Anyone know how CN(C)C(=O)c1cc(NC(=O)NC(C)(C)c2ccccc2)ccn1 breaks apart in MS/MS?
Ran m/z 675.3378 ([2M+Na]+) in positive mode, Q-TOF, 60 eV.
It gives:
{"peak_list": [[349.1640,1000],[214.0599,497],[231.0857,212],[188.0834,49],[215.0584,32]]}
